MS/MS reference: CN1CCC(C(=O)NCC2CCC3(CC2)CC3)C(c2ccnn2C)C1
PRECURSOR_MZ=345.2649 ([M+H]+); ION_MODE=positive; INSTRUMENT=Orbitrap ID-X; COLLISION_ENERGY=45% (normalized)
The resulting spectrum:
Strong (30-100%): 178.1336 [C10H16N3+], 206.1285 [C11H16N3O+]
Medium (5-30%): 70.0648 [C4H8N+], 82.0648 [C5H8N+], 83.0726 [C5H9N+], 95.0600 [C5H7N2+], 109.0756 [C6H9N2+], 135.0913 [C8H11N2+], 147.0913 [C9H11N2+], 188.1180 [C11H14N3+]
Weak (0-5%): 81.0695 [C6H9+], 178.0973 [C9H12N3O+]
